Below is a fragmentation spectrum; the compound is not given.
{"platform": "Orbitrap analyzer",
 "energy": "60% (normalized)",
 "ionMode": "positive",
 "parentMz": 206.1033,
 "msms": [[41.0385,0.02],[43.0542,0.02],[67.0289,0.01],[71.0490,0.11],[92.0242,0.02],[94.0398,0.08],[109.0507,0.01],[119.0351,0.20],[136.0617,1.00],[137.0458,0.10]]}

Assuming [M+H]+, what neutral mass results? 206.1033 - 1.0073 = 205.0960 Da.
Mass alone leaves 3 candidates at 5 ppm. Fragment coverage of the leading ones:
C9H19NS2 +0.6 ppm, 9%
C9H11N5O -1.6 ppm, 100%
C8H15NO5 +4.9 ppm, 10%
No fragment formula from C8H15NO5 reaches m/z 136.0617, yet C9H11N5O explains it as C5H6N5+.
In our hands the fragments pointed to C9H11N5O: -1.6 ppm, RDBE 7.
The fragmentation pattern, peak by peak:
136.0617 C5H6N5+, loss of C4H6O; protonated adenine
119.0351 C5H3N4+, loss of C4H9NO
71.0490 C4H7O+, loss of C5H5N5
Substructure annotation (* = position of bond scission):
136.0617 *n1cnc2c(N)ncnc21
119.0351 *c1ncnc2c1ncn2*
71.0490 *C1CCCO1
Result: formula C9H11N5O, SMILES Nc1ncnc2c1ncn2C1CCCO1
Structural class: Imidazopyrimidines / Purines and purine derivatives
